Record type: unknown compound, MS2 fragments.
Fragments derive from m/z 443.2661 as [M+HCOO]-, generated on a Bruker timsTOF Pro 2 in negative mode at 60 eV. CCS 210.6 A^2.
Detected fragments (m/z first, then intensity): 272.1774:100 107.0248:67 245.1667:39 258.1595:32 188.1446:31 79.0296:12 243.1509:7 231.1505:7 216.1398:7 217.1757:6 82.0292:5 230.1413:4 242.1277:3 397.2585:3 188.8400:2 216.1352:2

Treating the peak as [M+HCOO]- leaves a neutral of 443.2661 - 44.9982 = 398.2679 Da.
Taking C23H34N4O2 from the 39 candidates at 10 ppm (-0.7 ppm error, RDBE 9).
MS2 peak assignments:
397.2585 C23H33N4O2-, loss of formic acid from the adduct (CH2O2)
272.1774 C16H22N3O-, loss of C8H13NO3
258.1595 C15H20N3O-, loss of C9H15NO3
243.1509 C15H19N2O-, loss of C9H16N2O3
242.1277 C14H16N3O-, loss of C10H19NO3
107.0248 C5H3N2O-, loss of C19H32N2O3
82.0292 C4H4NO-, loss of C20H31N3O3
79.0296 C4H3N2-, loss of C20H32N2O4
Which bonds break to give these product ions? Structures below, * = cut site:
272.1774 *Cn1cc(C(=O)N(C)C2C3CC4CC(C3)CC2C4)cn1
258.1595 *n1cc(C(=O)N(C)C2C3CC4CC(C3)CC2C4)cn1
242.1277 *N(C(=O)c1cnn(*)c1)C1C2CC3CC(C2)CC1C3
79.0296 *Cn1cc(*)cn1
Best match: CN(C(=O)c1cnn(CC(=O)NC2CCCCC2)c1)C1C2CC3CC(C2)CC1C3 [C23H34N4O2]
